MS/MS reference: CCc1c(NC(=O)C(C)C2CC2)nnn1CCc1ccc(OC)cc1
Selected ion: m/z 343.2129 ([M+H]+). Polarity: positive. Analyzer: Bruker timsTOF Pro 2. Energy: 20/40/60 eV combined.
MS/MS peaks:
**dominant (> 30 %)** 135.081, 343.214
**intermediate (5–30 %)** 77.040, 79.055, 103.055, 105.070, 120.058
**minor (≤ 5 %)** 91.055, 247.145
Collision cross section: 182.8
